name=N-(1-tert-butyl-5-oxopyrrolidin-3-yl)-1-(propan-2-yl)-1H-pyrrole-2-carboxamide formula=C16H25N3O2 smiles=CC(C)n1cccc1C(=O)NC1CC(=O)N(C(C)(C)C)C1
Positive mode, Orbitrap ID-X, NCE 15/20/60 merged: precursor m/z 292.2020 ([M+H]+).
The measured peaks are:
ion 292.2020: 22 <C16H26N3O2+>
ion 236.1394: 46 <C12H18N3O2+>
ion 153.1021: 44 <C8H13N2O+>
ion 136.0756: 100 <C8H10NO+>
ion 111.0550: 15 <C5H7N2O+>
ion 94.0284: 63 <C5H4NO+>
ion 84.0441: 65 <C4H6NO+>
ion 68.0492: 37 <C4H6N+>
